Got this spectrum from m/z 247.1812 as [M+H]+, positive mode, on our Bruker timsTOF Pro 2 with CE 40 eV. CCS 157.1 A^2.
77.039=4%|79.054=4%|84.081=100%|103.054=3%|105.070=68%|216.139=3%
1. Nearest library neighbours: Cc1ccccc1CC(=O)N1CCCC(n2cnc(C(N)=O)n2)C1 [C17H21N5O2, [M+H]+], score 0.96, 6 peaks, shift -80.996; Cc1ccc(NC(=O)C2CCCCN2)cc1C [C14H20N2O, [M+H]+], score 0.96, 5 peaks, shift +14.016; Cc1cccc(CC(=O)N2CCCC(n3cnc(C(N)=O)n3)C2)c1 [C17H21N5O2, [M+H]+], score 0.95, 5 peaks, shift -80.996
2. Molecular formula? C15H22N2O
3. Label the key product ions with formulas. 105.070 C8H9+; 103.054 C8H7+; 84.081 C5H10N+; 79.054 C6H7+; 77.039 C6H5+
4. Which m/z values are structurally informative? 84.081 = tetrahydropyridinium (piperidine type); 77.039 = phenyl
5. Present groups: amide, secondary amine, benzene ring, piperidine
6. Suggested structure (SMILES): C1CC(NC)CN(C(=O)Cc2ccc(C)cc2)C1
